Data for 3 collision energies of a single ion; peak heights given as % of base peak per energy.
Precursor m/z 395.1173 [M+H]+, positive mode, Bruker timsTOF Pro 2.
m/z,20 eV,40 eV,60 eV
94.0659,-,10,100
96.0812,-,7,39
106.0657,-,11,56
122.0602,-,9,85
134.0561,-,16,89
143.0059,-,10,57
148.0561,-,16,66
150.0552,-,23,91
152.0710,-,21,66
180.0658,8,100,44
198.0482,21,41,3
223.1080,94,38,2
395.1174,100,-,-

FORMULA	C19H20ClFN2O4
SMILES	O=C(c1coc(C2CCOCC2)n1)N1CCOC(c2ccc(F)cc2Cl)C1
NAME	2-(2-chloro-4-fluorophenyl)-4-[2-(oxan-4-yl)-1,3-oxazole-4-carbonyl]morpholine
